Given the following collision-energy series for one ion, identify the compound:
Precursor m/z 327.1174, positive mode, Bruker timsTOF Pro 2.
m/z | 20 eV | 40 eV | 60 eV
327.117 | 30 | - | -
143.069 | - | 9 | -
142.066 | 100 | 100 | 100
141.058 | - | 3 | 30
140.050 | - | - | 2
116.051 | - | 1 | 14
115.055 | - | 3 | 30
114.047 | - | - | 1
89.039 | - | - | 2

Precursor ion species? [M+H]+. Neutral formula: C18H18N2O2S. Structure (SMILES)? Cc1ccc(S(=O)(=O)NCc2cccc3cccnc23)c(C)c1.
